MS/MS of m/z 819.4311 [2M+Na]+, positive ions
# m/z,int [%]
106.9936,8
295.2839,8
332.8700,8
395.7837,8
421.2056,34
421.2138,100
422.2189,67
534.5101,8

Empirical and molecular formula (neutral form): C23H30N2O4. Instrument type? Bruker timsTOF Pro 2. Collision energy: 20 eV. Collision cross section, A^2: 283.2.
